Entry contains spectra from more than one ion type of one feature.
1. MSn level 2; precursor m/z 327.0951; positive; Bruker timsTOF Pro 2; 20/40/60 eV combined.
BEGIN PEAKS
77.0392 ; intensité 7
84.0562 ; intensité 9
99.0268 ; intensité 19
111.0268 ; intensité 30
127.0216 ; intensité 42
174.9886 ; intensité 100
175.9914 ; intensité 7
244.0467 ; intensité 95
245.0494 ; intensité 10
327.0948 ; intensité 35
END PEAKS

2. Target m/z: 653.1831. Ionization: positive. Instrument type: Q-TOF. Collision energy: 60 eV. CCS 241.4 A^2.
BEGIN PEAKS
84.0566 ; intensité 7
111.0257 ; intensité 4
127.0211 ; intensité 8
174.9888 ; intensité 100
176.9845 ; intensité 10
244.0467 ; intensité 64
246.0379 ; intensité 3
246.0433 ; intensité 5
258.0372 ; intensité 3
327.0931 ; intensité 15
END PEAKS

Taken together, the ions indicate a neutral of 326.0878 from 327.0951 as [M+H]+; 326.0879 from 653.1831 as [2M+H]+.
Give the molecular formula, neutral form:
C13H18N4O2S2
Can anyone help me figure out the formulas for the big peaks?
from the [M+H]+ precursor, 244.0467 C10H14NO2S2+; 174.9886 C6H7O2S2+; 111.0268 C6H7S+; 99.0268 C5H7S+; 84.0562 C3H6N3+
Elucidated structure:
Cc1cc(C)c(S(=O)(=O)N2CCCC2c2nncn2C)s1
